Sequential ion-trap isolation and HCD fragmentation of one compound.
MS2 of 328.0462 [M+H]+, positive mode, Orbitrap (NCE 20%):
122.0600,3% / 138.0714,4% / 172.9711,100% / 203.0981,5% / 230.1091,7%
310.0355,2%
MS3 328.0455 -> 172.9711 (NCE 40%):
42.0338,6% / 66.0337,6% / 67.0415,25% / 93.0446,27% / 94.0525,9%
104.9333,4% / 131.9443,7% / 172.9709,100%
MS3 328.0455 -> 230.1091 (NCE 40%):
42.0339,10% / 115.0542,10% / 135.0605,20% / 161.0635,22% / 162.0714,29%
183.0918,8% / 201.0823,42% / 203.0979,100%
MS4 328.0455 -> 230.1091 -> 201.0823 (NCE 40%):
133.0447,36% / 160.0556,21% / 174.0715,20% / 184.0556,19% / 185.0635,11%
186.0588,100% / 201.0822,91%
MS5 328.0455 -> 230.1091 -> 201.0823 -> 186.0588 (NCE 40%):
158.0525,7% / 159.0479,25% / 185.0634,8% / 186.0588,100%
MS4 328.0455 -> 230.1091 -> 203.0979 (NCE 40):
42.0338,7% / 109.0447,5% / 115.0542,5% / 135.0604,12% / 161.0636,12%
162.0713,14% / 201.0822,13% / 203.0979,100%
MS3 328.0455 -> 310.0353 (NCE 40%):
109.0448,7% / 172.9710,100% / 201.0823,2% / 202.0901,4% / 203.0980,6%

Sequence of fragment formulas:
C13H16BrFN3O+ -(C8H10FNO)-> C5H6BrN2+
C13H16BrFN3O+ -(BrH3O)-> C13H13FN3+ -(CH3N)-> C12H10FN2+ -(CH3)-> C11H7FN2+
C13H16BrFN3O+ -(BrH3O)-> C13H13FN3+ -(CHN)-> C12H12FN2+
C13H16BrFN3O+ -(H2O)-> C13H14BrFN3+
Formula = C13H15BrFN3O
Smiles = Cn1ncc(Br)c1CNCC(O)c1ccccc1F
